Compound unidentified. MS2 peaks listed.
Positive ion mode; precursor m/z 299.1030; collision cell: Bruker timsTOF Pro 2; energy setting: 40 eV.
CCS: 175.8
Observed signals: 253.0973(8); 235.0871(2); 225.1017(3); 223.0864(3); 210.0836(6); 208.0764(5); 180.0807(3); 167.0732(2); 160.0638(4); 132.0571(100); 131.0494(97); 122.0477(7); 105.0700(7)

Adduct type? [M+H]+. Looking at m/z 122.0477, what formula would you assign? C6H6N2O+. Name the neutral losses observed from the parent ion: CH2O2 (formic acid (or H2O + CO)) to 253.0973. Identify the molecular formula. C16H14N2O4. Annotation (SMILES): c1cc(C(=O)O)ncc1C(=O)NC1COc2ccccc2C1.
